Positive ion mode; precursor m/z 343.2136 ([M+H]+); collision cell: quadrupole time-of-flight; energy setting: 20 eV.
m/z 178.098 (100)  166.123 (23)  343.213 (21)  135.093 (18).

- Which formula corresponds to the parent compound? C19H26N4O2
- Which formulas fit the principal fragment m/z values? 178.098 C9H12N3O+; 166.123 C10H16NO+; 135.093 C8H11N2+
- Which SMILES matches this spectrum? c1cccc(OC)c1CCN(C)C(=O)NCc1cn2c(n1)CCCC2
- Which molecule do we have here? 3-({5H,6H,7H,8H-imidazo[1,2-a]pyridin-2-yl}methyl)-1-[2-(2-methoxyphenyl)ethyl]-1-methylurea
